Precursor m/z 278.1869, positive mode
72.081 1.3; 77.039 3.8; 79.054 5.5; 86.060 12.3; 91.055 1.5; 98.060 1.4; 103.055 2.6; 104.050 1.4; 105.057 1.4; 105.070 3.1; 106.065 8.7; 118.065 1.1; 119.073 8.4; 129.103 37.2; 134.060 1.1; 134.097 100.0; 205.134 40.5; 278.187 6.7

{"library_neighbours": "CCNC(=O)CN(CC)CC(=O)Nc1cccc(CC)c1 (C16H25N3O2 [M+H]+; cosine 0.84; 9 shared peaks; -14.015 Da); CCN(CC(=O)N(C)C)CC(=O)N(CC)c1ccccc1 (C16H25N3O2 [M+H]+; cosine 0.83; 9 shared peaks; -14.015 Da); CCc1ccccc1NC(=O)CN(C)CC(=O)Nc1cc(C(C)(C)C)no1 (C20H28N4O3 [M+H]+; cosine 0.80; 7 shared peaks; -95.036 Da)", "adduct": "[M+H]+", "formula": "C15H23N3O2", "fragments": "205.134 C12H17N2O+, 134.097 C9H12N+, 129.103 C6H13N2O+, 106.065 C7H8N+, 86.060 C4H8NO+", "groups": "amide; tertiary amine; benzene ring", "smiles": "CCc1cccc(NC(=O)CN(C)CCC(=O)NC)c1", "name": "3-({[(3-ethylphenyl)carbamoyl]methyl}(methyl)amino)-N-methylpropanamide", "instrument": "Bruker timsTOF Pro 2", "collision_energy": "20/40/60 eV combined", "ccs": "173.8"}
